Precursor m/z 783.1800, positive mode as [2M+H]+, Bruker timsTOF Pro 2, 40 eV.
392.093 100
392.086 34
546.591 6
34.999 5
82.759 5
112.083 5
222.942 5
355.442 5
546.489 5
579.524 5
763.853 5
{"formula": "C19H19Cl2N3O2"}
